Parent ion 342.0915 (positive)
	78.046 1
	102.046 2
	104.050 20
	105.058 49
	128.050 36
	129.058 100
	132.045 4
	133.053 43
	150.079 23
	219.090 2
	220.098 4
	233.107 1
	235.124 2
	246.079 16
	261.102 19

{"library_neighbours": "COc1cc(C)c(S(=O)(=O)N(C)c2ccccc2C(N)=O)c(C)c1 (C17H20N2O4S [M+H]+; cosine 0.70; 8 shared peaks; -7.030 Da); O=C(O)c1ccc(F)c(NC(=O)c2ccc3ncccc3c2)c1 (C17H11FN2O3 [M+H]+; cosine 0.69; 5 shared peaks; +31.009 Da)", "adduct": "[M+H]+", "neutral_mass": "341.0834", "formula": "C17H15N3O3S", "fragments": "150.079 C8H10N2O+; 133.053 C8H7NO+; 129.058 C9H7N+; 128.050 C9H6N+; 105.058 C7H7N+", "rdbe": "12", "smiles": "CN(c1ccccc1C(N)=O)S(=O)(=O)c1cccc2ncccc12", "instrument": "Bruker timsTOF Pro 2", "collision_energy": "40 eV", "ccs": "169.8"}
